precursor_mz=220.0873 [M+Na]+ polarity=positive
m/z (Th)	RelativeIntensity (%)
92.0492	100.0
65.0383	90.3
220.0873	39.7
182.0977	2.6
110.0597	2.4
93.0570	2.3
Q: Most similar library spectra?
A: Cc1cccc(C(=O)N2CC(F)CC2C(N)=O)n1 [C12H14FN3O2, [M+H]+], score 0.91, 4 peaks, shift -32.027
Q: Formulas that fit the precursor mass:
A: C7H17FNO2P (-0.1 ppm), C8H17ClFNO (-1.0 ppm), C6H13F2N3O2 (+2.5 ppm), C9H15N3S (-3.0 ppm), C11H16ClN (+4.8 ppm)
Q: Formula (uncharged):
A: C9H15N3S
Q: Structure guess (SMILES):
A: C#CC(C)(C)N1CN=C(SC)NC1
Q: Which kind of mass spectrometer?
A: Orbitrap ID-X
Q: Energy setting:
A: NCE 60%
